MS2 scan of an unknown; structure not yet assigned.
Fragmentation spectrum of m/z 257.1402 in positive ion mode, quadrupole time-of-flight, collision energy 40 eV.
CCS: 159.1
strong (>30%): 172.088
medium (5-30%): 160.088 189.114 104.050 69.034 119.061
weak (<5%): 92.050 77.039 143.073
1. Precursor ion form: [M+H]+
2. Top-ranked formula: C14H16N4O
3. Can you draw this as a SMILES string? O=C(NCCc1nc(-c2ccccc2)n[nH]1)C1CC1
